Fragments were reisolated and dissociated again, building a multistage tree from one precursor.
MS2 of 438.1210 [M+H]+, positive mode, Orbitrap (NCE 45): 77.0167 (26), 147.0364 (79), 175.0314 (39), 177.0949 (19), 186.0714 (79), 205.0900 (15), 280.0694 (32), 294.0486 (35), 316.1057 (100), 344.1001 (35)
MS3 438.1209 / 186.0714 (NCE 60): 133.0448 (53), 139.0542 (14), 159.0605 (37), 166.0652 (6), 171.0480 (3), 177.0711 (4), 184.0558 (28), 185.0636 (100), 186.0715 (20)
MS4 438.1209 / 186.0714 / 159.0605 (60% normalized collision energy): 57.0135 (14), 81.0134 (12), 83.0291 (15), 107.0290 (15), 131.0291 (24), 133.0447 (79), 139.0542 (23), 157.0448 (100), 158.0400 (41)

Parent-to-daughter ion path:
C19H19F3N5O2S+, minus C7H10F2N4O2S gives C12H9FN+, minus CHN gives C11H8F+
Formula: C19H18F3N5O2S
Name: Elenbecestat
Smiles: NC1=NC2(c3cc(NC(=O)c4cnc(C(F)F)cn4)ccc3F)COC(C)C2CS1
